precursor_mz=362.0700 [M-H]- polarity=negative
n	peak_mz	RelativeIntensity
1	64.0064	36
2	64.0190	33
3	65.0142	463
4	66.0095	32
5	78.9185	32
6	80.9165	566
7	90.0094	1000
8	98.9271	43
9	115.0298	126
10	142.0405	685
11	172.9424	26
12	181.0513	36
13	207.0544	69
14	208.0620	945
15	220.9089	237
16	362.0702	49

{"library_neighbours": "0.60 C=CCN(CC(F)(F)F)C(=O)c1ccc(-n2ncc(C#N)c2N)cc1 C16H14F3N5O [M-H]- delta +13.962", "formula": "C18H13N5O2S", "groups": "nitrile; sulfonamide; benzene ring; imidazole; pyrimidine", "smiles": "Cc1ccccc1S(=O)(=O)Nc1nc2nc3ccccc3n2cc1C#N", "instrument": "Orbitrap ID-X, MSn scans merged into one pseudo-MS2", "collision_energy": "stepped or merged NCE 20/40/45/60"}
